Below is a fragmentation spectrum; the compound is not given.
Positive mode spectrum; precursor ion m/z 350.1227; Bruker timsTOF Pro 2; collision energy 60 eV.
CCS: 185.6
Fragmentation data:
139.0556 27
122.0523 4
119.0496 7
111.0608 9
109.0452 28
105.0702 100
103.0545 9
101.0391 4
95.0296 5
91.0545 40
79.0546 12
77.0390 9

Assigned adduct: [M+H]+. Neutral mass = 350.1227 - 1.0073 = 349.1154 Da.
Accurate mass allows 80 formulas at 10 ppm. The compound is C18H20FNO3S (+1.8 ppm, 9 rings plus double bonds).
Observed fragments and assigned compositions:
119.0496 C8H7O+, loss of C10H14FNO2S
109.0452 C7H6F+, loss of C11H15NO3S; fluorobenzyl
105.0702 C8H9+, loss of C10H12FNO3S
103.0545 C8H7+, loss of C10H14FNO3S
91.0545 C7H7+, loss of C11H14FNO3S; benzyl/tropylium
79.0546 C6H7+, loss of C12H14FNO3S
77.0390 C6H5+, loss of C12H16FNO3S; phenyl
Matched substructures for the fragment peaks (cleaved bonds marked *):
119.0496 *C(=O)Cc1cccc(*)c1
105.0702 *Cc1cccc(C)c1
103.0545 *Cc1cccc(C)c1
91.0545 *c1cccc(C)c1
Our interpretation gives N-[1-(3-fluoro-4-methanesulfonylphenyl)ethyl]-2-(3-methylphenyl)acetamide (C18H20FNO3S): Cc1cccc(CC(=O)NC(C)c2ccc(S(C)(=O)=O)c(F)c2)c1
